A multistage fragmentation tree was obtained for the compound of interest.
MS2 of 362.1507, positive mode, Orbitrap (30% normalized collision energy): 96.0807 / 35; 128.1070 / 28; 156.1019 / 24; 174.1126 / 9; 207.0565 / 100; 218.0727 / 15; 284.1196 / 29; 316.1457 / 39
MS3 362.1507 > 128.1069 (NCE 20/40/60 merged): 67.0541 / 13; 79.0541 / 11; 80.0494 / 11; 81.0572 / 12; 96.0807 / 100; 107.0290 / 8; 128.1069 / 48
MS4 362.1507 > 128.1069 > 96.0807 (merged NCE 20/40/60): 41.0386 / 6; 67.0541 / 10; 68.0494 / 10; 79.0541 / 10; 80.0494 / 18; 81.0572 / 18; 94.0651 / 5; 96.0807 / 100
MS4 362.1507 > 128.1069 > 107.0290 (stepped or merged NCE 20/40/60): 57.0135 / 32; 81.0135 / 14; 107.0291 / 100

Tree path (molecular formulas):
C18H21FN3O4+ -(C11H7FN2O3)-> C7H14NO+ -(CH4O)-> C6H10N+
- Give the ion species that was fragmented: [M+H]+
- Molecular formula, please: C18H20FN3O4
- Any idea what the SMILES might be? COCC1(C(=O)O)CCN(C(=O)c2cc(-c3ccc(F)cc3)n[nH]2)CC1
